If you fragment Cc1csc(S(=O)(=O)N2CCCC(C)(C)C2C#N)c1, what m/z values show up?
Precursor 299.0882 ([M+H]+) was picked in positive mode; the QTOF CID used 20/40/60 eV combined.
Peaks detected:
strong (>30%): 112.1123 [C7H14N+]
medium (5-30%): 84.0813 [C5H10N+] 113.0055 160.9734 [C5H5O2S2+]
weak (<5%): 85.0112 [C4H5S+] 96.0812 [C6H10N+] 97.0111 [C5H5S+] 97.0886 [C6H11N+]
